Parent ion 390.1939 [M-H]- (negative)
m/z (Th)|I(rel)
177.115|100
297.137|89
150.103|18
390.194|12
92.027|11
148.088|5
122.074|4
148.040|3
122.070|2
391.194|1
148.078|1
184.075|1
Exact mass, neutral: 391.2008. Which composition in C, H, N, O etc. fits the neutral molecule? C22H25N5O2. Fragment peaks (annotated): 297.137 C16H17N4O2-; 177.115 C9H13N4-; 150.103 C8H12N3-; 148.088 C8H10N3-; 92.027 C4H2N3-. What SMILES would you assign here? CCc1nc(C2CCN(C(=O)c3cccc(OCc4cccnc4)c3)CC2)n[nH]1. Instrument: Bruker timsTOF Pro 2. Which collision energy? 40 eV. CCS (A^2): 195.0.
